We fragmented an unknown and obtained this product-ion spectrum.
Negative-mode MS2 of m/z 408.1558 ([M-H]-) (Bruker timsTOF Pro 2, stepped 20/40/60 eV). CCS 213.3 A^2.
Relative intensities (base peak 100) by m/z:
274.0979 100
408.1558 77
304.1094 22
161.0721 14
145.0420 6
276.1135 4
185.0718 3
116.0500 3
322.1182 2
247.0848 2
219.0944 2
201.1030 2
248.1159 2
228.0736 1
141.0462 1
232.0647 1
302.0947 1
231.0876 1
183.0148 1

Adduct [M-H]- -> M = 408.1558 + 1.0073 = 409.1631 Da
With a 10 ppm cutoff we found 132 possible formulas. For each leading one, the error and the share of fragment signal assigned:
C16H24N7O4P +0.8 ppm, 100%
C22H23N3O5 -1.7 ppm, 99%
C15H20FN9O4 +2.1 ppm, 100%
C22H26ClF2NO2 +2.6 ppm, 99%
Equal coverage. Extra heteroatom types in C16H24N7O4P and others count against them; C22H23N3O5 stands (-1.7 ppm, RDBE 13).
What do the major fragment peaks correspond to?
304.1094 C18H14N3O2-, loss of C4H8O3
276.1135 C17H14N3O-, loss of C5H8O4
274.0979 C17H12N3O-, loss of C5H10O4
185.0718 C11H9N2O-, loss of C11H13NO4
The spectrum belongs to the C22H23N3O5 compound c1ccc(-n2cc(C(=O)N(C)CCC(=O)O)c(-c3ccc(OC)cc3OC)n2)cc1.
